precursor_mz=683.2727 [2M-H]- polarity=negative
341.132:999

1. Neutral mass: 342.1391
2. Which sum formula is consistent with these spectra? C16H20F2N2O4
3. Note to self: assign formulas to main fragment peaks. 341.132 C16H19F2N2O4-
4. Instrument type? Bruker timsTOF Pro 2
5. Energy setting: 20 eV
6. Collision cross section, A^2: 247.8
